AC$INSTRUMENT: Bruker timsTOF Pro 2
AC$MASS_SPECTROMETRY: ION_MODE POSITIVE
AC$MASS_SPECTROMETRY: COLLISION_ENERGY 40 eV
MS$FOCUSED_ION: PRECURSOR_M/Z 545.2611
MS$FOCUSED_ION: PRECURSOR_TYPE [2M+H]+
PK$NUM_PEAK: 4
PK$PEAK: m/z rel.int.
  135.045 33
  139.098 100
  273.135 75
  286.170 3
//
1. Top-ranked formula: C14H16N4O2
2. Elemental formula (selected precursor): C28H33N8O4+
3. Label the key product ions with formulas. 273.135 C14H17N4O2+, 139.098 C6H11N4+, 135.045 C8H7O2+
4. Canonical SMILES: Cc1cc(C(=O)N2CCC(c3nnc[nH]3)C2)ccc1O
